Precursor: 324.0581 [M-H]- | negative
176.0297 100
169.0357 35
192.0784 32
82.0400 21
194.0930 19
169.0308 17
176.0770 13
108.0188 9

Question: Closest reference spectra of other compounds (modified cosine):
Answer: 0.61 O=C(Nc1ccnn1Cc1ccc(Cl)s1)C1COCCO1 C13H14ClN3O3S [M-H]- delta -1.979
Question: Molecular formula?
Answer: C14H16ClN3O2S
Question: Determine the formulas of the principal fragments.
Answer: 192.0784 C9H10N3O2-, 176.0297 C8H6N3S-, 82.0400 C3H4N3-
Question: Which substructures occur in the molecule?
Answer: amide; thiophene; pyrazole; aryl chloride
Question: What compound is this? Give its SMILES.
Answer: O=C(CC1CCCO1)Nc1ccnn1Cc1ccc(Cl)s1
Question: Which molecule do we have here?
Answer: N-{1-[(5-chlorothiophen-2-yl)methyl]-1H-pyrazol-5-yl}-2-(oxolan-2-yl)acetamide
Question: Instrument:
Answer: Bruker timsTOF Pro 2
Question: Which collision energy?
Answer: 40 eV
Question: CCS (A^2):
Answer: 192.6
